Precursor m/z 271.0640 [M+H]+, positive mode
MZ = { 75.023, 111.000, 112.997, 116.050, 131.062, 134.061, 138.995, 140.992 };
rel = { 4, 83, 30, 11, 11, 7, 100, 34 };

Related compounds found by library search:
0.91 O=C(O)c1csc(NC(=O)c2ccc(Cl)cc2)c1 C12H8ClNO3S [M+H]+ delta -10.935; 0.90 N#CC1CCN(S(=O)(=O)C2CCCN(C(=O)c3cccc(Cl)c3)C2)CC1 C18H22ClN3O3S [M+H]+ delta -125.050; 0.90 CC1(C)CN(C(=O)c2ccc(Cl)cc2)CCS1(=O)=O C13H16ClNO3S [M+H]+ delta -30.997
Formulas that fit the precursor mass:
C8H10F4N4S (+1.8 ppm), C15H11ClN2O (+2.7 ppm), C13H16ClO2P (-3.4 ppm), C8H13F2N2O4P (-5.1 ppm), C9H13ClF2N2O3 (-5.8 ppm); 32 CHNOPSFCl formulas within 10 ppm
Molecular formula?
C15H11ClN2O
What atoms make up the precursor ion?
C15H12ClN2O+
Fragment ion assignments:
138.995 C7H4ClO+, 116.050 C8H6N+, 111.000 C6H4Cl+, 75.023 C6H3+
Annotated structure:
O=C(Nc1ccc2[nH]ccc2c1)c1cccc(Cl)c1
Name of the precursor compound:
3-chloro-N-(1H-indol-5-yl)benzamide
Which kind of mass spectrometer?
Bruker timsTOF Pro 2
CE:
40 eV
Collision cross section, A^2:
162.8
